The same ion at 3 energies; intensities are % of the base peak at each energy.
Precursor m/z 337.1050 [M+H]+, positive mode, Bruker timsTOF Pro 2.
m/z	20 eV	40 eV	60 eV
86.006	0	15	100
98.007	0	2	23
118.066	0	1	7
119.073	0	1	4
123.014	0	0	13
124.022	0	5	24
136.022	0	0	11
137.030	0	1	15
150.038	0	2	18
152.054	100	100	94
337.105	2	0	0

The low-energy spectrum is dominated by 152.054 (C8H10NS+), the high-energy spectrum by 86.006 (C3H4NS+).
FORMULA: C16H20N2O2S2
SMILES: Cc1ccc(C)c(S(=O)(=O)NC2(c3nccs3)CCCC2)c1
